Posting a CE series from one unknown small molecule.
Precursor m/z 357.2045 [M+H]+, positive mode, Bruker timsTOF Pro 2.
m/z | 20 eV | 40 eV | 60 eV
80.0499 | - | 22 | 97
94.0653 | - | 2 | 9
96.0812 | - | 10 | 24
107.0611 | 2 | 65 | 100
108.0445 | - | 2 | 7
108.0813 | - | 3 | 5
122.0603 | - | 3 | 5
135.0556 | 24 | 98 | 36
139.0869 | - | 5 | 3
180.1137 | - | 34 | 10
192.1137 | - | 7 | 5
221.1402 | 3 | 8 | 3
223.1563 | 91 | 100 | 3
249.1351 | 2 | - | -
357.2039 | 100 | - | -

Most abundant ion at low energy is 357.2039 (C18H25N6O2+); at high energy it is 107.0611 (C6H7N2+).
formula: C18H24N6O2
smiles: Cc1noc(C23CCN(C)CC2CN(C(=O)c2c[nH]nc2C2CC2)C3)n1
